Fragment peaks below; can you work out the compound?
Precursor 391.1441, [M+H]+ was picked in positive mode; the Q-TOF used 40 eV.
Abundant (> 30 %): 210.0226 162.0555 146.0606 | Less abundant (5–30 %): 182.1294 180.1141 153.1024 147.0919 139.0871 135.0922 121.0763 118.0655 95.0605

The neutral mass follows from [M+H]+ as 391.1441 - 1.0073 = 390.1368 Da.
Taking C18H22N4O4S from the 137 candidates at 10 ppm (+1.7 ppm error, RDBE 10).
Product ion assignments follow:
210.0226 C9H8NO3S+, loss of C9H15N3O
146.0606 C9H8NO+, loss of C9H15N3O3S
139.0871 C7H11N2O+, loss of C11H12N2O3S
135.0922 C8H11N2+, loss of C10H12N2O4S
95.0605 C5H7N2+, loss of C13H16N2O4S
Fragment-to-structure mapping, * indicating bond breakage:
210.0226 *S(=O)(=O)c1ccc2c(c1)CCC(=O)N2
146.0606 *c1ccc2c(c1)CCC(=O)N2
139.0871 *C(CO)C(*)c1cnn(C)c1
95.0605 *C(*)c1cnn(C)c1
The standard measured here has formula C18H22N4O4S and structure Cn1cc(C2CN(S(=O)(=O)c3ccc4c(c3)CCC(=O)N4)CC2CO)cn1.
